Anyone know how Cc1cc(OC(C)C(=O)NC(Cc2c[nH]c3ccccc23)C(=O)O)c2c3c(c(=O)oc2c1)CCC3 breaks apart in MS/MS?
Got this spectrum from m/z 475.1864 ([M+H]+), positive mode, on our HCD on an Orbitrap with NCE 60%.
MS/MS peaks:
**Moderate** 118.065 [C8H8N+]	144.081 [C10H10N+]	158.083 [C10H10N2+]	158.096	159.092 [C10H11N2+]	168.081	170.096	171.080 [C12H11O+]	188.070 [C11H10NO2+]	215.107 [C14H15O2+]
**Major** 130.065 [C9H8N+]	146.060	170.060 [C11H8NO+]	215.070 [C13H11O3+]	217.086 [C13H13O3+]	243.101 [C15H15O3+]
